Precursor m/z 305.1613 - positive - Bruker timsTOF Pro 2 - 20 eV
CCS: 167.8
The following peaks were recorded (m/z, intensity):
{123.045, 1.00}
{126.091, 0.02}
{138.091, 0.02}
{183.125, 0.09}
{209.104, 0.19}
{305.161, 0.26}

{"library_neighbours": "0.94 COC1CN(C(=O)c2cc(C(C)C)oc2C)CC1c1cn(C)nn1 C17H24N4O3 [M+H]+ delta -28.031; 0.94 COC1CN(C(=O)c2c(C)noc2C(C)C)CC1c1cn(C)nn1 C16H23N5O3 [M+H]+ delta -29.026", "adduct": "[M+H]+", "formula": "C15H20N4O3", "fragments": "209.104 C9H13N4O2+; 183.125 C8H15N4O+; 123.045 C7H7O2+", "smiles": "N1(C(=O)c2c(C)coc2C)CC(OC)C(c2cn(C)nn2)C1"}
